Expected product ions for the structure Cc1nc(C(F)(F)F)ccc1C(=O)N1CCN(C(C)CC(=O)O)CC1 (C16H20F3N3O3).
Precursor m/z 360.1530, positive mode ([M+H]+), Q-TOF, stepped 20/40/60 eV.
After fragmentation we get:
strong (>30%): 160.0373 188.0321 360.1535 300.1325 257.0903
medium (5-30%): 140.0311 110.0405 231.0745 133.0264 178.0484
weak (<5%): 317.1109 113.0200 171.1134 190.0484 158.0409 113.1080
CCS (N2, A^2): 188.7
